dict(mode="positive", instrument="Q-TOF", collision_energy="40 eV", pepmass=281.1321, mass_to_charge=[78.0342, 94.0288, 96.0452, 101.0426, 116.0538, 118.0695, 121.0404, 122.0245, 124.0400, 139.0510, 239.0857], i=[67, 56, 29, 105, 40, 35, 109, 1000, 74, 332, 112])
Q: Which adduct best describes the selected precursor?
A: [M+H]+
Q: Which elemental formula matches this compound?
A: C14H20N2O2S
Q: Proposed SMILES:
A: CC(C)Oc1ccc(C(=O)NC2CCSCC2)cn1
Q: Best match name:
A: 6-(propan-2-yloxy)-N-(thian-4-yl)pyridine-3-carboxamide
